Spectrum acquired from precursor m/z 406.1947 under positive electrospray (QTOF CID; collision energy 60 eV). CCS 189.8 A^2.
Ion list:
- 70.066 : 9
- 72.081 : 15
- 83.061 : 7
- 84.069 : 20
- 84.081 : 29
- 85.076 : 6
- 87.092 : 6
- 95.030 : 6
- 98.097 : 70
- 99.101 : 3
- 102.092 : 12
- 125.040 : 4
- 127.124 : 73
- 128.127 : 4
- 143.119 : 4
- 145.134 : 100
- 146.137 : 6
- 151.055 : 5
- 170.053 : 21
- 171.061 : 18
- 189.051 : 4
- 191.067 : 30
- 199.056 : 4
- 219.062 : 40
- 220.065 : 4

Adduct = [M+H]+
Formula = C21H25F2N3O3
Smiles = N(Cc1ccc(Oc2ccccc2F)c(F)c1)C(=O)N1CCN(CC(C)O)CC1
